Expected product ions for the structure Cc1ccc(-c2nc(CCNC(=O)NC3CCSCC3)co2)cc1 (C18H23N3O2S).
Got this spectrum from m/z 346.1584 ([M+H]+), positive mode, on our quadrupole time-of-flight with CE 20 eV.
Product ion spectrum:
118.069 ... 5 C5H12NS+
174.092 ... 15 C11H12NO+
186.092 ... 11 C12H12NO+
203.118 ... 55 C12H15N2O+
229.098 ... 100 C13H13N2O2+
346.159 ... 15 C18H24N3O2S+
Ion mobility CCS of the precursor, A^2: 187.1
